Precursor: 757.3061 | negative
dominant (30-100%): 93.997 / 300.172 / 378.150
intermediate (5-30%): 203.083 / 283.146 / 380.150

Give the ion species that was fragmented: [2M-H]-. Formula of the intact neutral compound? C18H25N3O4S. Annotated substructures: amide, sulfonamide, benzene ring. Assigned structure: CS(=O)(=O)NC1CCCCC1NC(=O)c1ccc(C(=O)NC2CC2)cc1. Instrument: Bruker timsTOF Pro 2. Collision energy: 60 eV. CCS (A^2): 265.0.
